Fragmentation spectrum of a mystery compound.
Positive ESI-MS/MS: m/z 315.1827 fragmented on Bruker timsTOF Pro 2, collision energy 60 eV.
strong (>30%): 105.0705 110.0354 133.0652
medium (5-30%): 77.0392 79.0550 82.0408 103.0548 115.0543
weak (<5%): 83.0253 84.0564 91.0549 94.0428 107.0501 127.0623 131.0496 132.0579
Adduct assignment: [M+H]+. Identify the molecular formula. C17H22N4O2. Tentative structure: CC(C)Cn1cc(NC(=O)NC2CCc3c(O)cccc32)cn1.
